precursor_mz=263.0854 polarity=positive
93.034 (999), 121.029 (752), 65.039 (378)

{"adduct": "[M+H]+", "neutral_mass": "262.0776", "formula": "C13H14N2O2S", "smiles": "CC(C)Oc1ccc(C(=O)Nc2nccs2)cc1", "instrument": "Bruker timsTOF Pro 2", "collision_energy": "60 eV", "ccs": "163.3"}
